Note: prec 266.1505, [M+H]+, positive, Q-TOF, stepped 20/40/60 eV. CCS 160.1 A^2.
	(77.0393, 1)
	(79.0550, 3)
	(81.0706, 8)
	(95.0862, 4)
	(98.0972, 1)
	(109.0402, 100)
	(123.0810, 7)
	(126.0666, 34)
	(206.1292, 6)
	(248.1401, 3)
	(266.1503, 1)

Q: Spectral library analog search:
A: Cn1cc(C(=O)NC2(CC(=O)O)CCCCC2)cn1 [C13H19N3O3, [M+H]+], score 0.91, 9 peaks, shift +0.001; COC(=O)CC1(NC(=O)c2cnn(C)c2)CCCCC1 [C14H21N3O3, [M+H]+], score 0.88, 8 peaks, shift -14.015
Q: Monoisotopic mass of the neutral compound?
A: 265.1426
Q: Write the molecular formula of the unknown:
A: C13H19N3O3
Q: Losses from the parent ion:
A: C2H4O2 (acetic acid) to 206.1292
Q: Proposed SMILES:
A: Cc1cc(C(=O)NC2(CC(=O)O)CCCCC2)n[nH]1
